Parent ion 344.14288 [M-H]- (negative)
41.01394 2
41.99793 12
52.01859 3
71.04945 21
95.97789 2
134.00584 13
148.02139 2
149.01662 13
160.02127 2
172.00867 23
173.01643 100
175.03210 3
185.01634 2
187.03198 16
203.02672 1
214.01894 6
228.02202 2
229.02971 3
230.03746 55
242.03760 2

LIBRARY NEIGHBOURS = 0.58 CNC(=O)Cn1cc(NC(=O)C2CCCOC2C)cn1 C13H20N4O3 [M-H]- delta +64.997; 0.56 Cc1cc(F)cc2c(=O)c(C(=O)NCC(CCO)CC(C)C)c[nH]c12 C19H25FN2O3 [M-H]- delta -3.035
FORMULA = C18H23N3O2S
FRAGMENTS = 173.01643 C9H5N2S-, 172.00867 C9H4N2S-, 71.04945 C4H7O-
SMILES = CCCCOCCCN1CC(=O)C(c2nc3ccccc3s2)=C1N
NAME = (Chimeric precursor selection)
INSTRUMENT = Orbitrap ID-X
COLLISION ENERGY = NCE 60%
